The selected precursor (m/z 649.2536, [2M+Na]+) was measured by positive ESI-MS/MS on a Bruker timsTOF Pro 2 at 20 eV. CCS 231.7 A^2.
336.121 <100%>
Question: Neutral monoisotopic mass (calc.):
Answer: 313.1314
Question: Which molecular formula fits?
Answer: C18H19NO4
Question: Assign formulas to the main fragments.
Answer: 336.121 C18H19NNaO4+
Question: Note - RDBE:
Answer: 10
